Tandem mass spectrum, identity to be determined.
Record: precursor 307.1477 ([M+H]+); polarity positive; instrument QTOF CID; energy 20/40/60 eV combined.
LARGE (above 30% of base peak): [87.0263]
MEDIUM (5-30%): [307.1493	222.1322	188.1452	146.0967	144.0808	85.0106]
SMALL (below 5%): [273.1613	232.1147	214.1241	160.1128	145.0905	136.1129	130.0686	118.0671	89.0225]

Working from [M+H]+: M = 307.1477 - 1.0073 = 306.1404 Da.
Accurate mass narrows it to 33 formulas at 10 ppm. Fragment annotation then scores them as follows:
C16H22N2O2S +0.7 ppm, 98%
C13H23FN2O3S -3.0 ppm, 93%
C9H19FN8OS +5.8 ppm, 98%
C14H21F3N2S +8.7 ppm, 89%
C12H18N8S +9.5 ppm, 88%
Tie-break: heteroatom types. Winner C16H22N2O2S (+0.7 ppm, RDBE 7); runner-up C9H19FN8OS needs more element kinds.
Subformula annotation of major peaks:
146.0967 C10H12N+, loss of C6H11NO2S
144.0808 C10H10N+, loss of C6H13NO2S
87.0263 C4H7S+, loss of C12H16N2O2
85.0106 C4H5S+, loss of C12H18N2O2
Taken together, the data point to CCCc1ccccc1NC(=O)C(=O)N(C)C1CCSC1 (C16H22N2O2S).
The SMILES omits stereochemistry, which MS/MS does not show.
